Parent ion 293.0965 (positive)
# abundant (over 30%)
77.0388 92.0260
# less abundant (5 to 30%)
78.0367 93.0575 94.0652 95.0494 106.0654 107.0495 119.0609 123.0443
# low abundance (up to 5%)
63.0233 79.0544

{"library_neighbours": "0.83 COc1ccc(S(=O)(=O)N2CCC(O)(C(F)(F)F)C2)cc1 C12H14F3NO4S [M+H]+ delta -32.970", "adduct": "[M+H]+", "formula": "C14H16N2O3S", "smiles": "c1cc(OC)ccc1S(=O)(=O)NCCc1ccccn1", "instrument": "Bruker timsTOF Pro 2", "collision_energy": "60 eV", "ccs": "163.8"}
